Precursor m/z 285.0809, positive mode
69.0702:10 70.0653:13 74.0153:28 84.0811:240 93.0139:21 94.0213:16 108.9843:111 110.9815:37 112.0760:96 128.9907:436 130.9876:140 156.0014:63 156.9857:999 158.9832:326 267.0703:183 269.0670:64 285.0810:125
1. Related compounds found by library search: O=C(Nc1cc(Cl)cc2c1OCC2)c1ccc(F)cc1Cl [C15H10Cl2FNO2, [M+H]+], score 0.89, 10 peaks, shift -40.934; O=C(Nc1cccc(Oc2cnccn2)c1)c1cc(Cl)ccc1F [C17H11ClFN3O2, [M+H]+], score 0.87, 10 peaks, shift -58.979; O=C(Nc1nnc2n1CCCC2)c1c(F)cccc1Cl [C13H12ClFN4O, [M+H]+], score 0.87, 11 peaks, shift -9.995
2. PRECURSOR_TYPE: [M+H]+
3. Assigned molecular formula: C13H14ClFN2O2
4. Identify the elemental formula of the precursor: C13H15ClFN2O2+
5. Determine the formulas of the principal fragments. 267.0703 C13H13ClFN2O+, 156.9857 C7H3ClFO+, 128.9907 C6H3ClF+, 108.9843 C6H2Cl+, 84.0811 C5H10N+
6. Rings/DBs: 7
7. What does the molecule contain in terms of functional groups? amide; lactam; benzene ring; aryl fluoride; aryl chloride
8. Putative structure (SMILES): O=C(NC1CCCCNC1=O)c1ccc(F)cc1Cl
9. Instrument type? Bruker timsTOF Pro 2
10. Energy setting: 20/40/60 eV combined
11. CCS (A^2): 158.7
